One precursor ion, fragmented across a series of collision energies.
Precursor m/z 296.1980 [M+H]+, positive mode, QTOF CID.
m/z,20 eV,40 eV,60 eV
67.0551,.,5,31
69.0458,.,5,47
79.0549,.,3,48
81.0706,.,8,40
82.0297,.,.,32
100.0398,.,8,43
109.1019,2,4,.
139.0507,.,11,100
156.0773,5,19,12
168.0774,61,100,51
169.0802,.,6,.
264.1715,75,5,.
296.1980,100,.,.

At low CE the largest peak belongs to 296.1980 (C15H26N3O3+); by high CE, 139.0507 (C6H7N2O2+) is largest.
Question: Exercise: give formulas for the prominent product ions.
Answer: 264.1715 C14H22N3O2+, 168.0774 C7H10N3O2+, 156.0773 C6H10N3O2+, 139.0507 C6H7N2O2+, 81.0706 C6H9+, 79.0549 C6H7+, 67.0551 C5H7+
Question: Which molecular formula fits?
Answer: C15H25N3O3
Question: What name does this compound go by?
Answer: 4,6-dimethoxy-N-[2-(4-methoxycyclohexyl)ethyl]pyrimidin-2-amine
Question: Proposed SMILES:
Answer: COc1cc(OC)nc(NCCC2CCC(OC)CC2)n1
